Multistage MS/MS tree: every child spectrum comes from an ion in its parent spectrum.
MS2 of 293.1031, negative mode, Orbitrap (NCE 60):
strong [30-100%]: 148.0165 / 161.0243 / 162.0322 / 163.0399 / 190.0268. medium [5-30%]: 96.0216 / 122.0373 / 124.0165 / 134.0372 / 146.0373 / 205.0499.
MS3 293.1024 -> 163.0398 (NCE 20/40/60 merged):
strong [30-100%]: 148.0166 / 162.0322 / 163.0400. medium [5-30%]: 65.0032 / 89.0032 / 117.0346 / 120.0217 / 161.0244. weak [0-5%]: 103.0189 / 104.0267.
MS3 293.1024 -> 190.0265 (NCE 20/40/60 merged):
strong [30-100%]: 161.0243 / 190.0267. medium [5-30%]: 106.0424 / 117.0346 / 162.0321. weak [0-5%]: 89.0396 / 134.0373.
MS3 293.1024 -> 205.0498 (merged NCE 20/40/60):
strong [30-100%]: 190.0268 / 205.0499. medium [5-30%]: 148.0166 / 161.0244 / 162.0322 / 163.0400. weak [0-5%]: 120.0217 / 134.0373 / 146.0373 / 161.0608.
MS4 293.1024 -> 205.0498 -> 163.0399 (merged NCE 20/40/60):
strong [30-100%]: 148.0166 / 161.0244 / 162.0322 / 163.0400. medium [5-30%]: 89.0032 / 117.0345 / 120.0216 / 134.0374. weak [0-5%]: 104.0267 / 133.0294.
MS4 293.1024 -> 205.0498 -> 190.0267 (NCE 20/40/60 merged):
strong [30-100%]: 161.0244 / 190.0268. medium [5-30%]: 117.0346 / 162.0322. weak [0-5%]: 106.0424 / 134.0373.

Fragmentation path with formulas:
C15H17O6- -(C6H10O3)-> C9H7O3-
C15H17O6- -(C5H11O2)-> C10H6O4-
C15H17O6- -(C4H8O2)-> C11H9O4- -(C2H2O)-> C9H7O3-
C15H17O6- -(C4H8O2)-> C11H9O4- -(CH3)-> C10H6O4-
1. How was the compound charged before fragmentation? [M-H]-
2. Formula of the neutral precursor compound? C15H18O6
3. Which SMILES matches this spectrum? COc1cc(O)c2c(=O)oc(CC(O)CC(C)O)cc2c1
4. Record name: 3-(2,4-dihydroxypentyl)-8-hydroxy-6-methoxyisochromen-1-one
